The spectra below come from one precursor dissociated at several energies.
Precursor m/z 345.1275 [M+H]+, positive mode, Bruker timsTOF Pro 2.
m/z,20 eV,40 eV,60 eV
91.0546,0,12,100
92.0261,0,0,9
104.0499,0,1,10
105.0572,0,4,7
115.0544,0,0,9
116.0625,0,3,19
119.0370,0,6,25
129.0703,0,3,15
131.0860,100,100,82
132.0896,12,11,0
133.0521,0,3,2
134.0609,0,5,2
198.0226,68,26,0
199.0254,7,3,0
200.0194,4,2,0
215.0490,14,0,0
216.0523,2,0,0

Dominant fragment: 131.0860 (C10H11+) at low energy, 91.0546 (C7H7+) at high energy.
{"fragments": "198.0226 C8H8NO3S+; 131.0860 C10H11+; 129.0703 C10H9+; 119.0370 C7H5NO+; 116.0625 C9H8+; 104.0499 C7H6N+; 91.0546 C7H7+", "formula": "C18H20N2O3S", "smiles": "CS(=O)(=O)Nc1ccccc1C(=O)NC1CCCc2ccccc21"}
